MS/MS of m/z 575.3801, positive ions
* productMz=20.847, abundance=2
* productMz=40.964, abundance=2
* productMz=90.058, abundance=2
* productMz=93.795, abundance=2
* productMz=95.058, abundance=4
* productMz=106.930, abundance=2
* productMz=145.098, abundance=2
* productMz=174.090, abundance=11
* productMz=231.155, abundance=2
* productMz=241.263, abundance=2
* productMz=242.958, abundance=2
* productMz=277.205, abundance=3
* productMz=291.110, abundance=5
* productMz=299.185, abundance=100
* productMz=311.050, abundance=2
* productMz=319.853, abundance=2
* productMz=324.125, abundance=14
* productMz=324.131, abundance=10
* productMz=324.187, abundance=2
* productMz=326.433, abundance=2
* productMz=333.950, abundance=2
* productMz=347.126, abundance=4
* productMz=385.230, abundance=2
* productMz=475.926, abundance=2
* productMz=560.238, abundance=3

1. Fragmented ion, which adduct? [2M+Na]+
2. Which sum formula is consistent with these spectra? C15H24N4O
3. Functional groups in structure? urea; pyrazole
4. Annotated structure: CN(Cc1ccn(C)n1)C(=O)NC(C1CCC1)C1CC1
5. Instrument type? Bruker timsTOF Pro 2
6. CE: 40 eV
7. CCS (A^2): 231.0
